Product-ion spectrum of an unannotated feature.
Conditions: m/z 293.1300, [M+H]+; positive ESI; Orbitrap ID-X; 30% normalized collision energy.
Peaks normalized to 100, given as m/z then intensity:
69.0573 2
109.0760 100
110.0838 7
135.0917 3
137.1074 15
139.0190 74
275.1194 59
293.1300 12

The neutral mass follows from [M+H]+ as 293.1300 - 1.0073 = 292.1227 Da.
Candidates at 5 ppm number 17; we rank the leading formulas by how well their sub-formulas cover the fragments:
C15H17FN2O3 +1.4 ppm, 100%
C10H18ClFN6O +4.3 ppm, 100%
C9H18FN6O2P +4.9 ppm, 100%
C10H21ClN6S -3.3 ppm, 77%
C12H18F2N2O4 -2.5 ppm, 71%
Equal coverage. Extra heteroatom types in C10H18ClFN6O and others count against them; C15H17FN2O3 stands (+1.4 ppm, RDBE 8).
Observed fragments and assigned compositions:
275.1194 C15H16FN2O2+, loss of water (H2O)
139.0190 C7H4FO2+, loss of C8H14N2O
137.1074 C8H13N2+, loss of C7H5FO3
110.0838 C6H10N2+, loss of C9H8FO3
109.0760 C6H9N2+, loss of C9H9FO3
Here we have Acoramidis, C15H17FN2O3, whose SMILES is c1(F)ccc(C(=O)O)cc1OCCCc1c(C)n[nH]c1C.
Can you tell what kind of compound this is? Benzenoids > Benzene and substituted derivatives > Benzoic acids and derivatives
